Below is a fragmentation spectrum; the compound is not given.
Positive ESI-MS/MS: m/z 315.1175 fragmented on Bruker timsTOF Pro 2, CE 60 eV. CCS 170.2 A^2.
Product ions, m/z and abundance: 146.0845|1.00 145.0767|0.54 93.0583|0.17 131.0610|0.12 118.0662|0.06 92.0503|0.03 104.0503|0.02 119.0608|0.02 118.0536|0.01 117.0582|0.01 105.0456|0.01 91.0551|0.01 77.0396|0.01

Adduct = [M+H]+
Formula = C17H18N2O2S
Groups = methoxy; benzene ring; pyridine; imidazole
Smiles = COCc1ccc(S(=O)Cc2cn3c(C)cccc3n2)cc1
